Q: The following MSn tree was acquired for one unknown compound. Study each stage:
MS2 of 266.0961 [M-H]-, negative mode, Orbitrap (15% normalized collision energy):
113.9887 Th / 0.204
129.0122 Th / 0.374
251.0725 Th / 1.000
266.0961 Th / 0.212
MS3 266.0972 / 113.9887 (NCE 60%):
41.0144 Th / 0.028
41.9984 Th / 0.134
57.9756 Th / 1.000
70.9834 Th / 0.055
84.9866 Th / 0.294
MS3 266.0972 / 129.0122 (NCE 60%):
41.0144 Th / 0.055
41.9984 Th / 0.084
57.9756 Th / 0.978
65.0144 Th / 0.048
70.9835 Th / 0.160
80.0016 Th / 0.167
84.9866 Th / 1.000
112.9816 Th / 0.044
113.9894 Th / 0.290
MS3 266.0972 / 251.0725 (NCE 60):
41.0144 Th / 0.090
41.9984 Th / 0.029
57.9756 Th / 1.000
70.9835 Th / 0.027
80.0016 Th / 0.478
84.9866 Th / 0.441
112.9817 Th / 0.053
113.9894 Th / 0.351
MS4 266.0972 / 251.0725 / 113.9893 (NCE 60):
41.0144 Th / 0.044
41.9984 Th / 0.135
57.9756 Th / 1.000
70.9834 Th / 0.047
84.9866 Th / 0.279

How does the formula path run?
C12H16N3O2S-, minus C9H14NO gives C3H2N2OS-
C12H16N3O2S-, minus C8H11NO gives C4H5N2OS-
C12H16N3O2S-, minus CH3 gives C11H13N3O2S-, minus C8H11NO gives C3H2N2OS-
formula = C12H17N3O2S
smiles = COc1cnc(NC(=O)NCC2CC=CCC2)s1
